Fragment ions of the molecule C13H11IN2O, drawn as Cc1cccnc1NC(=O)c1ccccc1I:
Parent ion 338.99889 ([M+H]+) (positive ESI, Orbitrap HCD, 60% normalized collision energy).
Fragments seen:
strong (>30%): 94.04092 110.05962 230.93056 [C7H4IO+]
medium (5-30%): 65.03822 76.03037 [C6H4+] 92.04909 [C6H6N+] 104.02528 [C7H4O+] 202.93504 [C6H4I+] 220.94568
